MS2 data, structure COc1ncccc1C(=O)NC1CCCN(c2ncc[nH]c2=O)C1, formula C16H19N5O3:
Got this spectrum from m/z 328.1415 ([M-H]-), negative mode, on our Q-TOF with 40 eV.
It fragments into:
mz=94.0302 h=24
mz=110.0350 h=9
mz=119.0252 h=12
mz=122.0367 h=12
mz=137.0356 h=69
mz=148.0511 h=24
mz=176.0836 h=100
mz=328.1422 h=41
Collision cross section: 176.6
